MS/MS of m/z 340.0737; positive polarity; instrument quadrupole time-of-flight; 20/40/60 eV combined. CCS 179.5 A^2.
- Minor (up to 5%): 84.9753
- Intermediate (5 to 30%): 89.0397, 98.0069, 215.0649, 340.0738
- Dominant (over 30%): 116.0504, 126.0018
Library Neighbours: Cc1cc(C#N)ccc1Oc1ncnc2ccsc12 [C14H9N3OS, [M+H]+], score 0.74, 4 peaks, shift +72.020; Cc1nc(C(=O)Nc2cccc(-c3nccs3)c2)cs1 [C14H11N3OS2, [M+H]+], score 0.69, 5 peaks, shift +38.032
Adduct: [M+H]+
Candidate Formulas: C11H16Cl2FN5O2 (-0.3 ppm), C15H12F3N3OS (+3.3 ppm), C13H15ClN5O2P (+3.6 ppm), C12H11ClFN7O2 (+5.1 ppm), C10H17ClF3NO6 (-9.5 ppm); 99 CHNOPSFCl formulas within 10 ppm
Formula: C15H12F3N3OS
Smiles: c1sc(C)nc1C(=O)N(Cc1ccc(C#N)cc1)CC(F)(F)F
